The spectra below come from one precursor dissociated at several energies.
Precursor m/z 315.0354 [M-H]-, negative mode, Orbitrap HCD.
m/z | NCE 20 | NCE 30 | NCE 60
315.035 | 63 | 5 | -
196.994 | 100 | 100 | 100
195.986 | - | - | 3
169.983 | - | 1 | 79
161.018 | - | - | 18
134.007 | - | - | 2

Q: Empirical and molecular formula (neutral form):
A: C16H13ClN2OS
Q: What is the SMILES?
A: Cc1cc2sc(NC(=O)Cc3ccccc3)nc2cc1Cl
